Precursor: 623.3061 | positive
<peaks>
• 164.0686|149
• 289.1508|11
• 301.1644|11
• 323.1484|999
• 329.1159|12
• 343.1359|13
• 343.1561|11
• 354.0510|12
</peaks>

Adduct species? [2M+Na]+. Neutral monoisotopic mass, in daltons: 300.1586. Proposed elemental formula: C16H20N4O2. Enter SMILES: c1ccc(-c2cn(CC(=O)N3CCCC3COC)nn2)cc1. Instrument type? Bruker timsTOF Pro 2. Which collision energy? 40 eV. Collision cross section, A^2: 237.8.
